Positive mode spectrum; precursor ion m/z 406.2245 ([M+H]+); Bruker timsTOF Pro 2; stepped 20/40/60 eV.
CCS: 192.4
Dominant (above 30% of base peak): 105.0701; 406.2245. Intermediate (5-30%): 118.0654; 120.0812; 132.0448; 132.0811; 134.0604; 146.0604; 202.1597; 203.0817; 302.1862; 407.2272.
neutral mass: 405.2165
formula: C23H27N5O2
fragments: 202.1597 C14H20N+; 146.0604 C9H8NO+; 134.0604 C8H8NO+; 132.0811 C9H10N+; 132.0448 C8H6NO+; 120.0812 C8H10N+; 118.0654 C8H8N+; 105.0701 C8H9+
groups: amide; tertiary amine; benzene ring; piperidine
smiles: CC1CCCCN1Cc1ccccc1CNC(=O)Cn1nnc2ccccc2c1=O
